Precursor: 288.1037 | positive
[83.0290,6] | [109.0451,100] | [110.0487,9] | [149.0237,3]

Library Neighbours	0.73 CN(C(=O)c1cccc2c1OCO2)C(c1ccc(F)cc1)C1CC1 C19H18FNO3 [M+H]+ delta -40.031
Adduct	[M+H]+
Formula	C16H14FNO3
Precursor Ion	C16H15FNO3+
Fragments	109.0451 C7H6F+
Smiles	CN(Cc1ccc(F)cc1)C(=O)c1cccc(C(=O)O)c1
Instrument	Bruker timsTOF Pro 2
Collision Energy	40 eV
Ccs	167.1
